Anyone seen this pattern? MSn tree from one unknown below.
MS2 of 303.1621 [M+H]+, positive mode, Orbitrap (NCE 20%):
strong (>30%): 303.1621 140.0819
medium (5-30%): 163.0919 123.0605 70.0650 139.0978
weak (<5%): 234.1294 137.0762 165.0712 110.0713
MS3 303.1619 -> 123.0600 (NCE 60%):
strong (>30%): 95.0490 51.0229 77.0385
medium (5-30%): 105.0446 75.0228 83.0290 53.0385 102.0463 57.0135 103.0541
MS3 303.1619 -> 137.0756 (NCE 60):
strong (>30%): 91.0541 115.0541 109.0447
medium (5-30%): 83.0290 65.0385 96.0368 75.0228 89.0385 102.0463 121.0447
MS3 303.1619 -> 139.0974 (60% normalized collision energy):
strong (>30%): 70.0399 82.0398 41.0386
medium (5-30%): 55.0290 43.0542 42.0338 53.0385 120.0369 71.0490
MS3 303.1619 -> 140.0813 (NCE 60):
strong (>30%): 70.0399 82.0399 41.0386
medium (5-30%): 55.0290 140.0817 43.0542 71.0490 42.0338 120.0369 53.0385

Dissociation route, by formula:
C16H20FN4O+ -(C8H12N4O)-> C8H8F+
C16H20FN4O+ -(C7H10N4O)-> C9H10F+
C16H20FN4O+ -(C10H9FO)-> C6H11N4+
FORMULA	C16H19FN4O
SMILES	Cc1cc(CCC(=O)N2CC(Cn3ccnn3)C2)ccc1F
